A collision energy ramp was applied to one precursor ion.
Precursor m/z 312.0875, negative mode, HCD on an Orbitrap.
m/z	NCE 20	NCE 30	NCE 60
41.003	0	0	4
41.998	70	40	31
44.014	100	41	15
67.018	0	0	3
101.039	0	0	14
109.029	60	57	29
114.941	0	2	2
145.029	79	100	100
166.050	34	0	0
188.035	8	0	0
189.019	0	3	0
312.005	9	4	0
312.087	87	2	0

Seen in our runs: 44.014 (CH2NO-) tops the low-energy scan, 145.029 (C9H5O2-) tops the high-energy scan.
Selected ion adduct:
[M-H]-
Key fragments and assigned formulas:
166.050 C8H8NO3-, 145.029 C9H5O2-, 109.029 C6H5O2-, 101.039 C8H5-, 44.014 CH2NO-, 41.998 CNO-
Determine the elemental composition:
C17H15NO5
Identify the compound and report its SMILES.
O=C(NCCC(O)c1ccco1)c1cc(=O)c2ccccc2o1
